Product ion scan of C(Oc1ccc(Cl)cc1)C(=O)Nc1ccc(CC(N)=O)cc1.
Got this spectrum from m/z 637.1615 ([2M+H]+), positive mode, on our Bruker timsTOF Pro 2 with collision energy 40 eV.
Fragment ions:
106.0656 ... 0.02, 119.0733 ... 0.03, 141.0114 ... 0.03, 146.0608 ... 0.03, 163.0870 ... 0.06, 175.0638 ... 0.02, 274.0637 ... 1.00, 302.0586 ... 0.78, 319.0853 ... 0.19
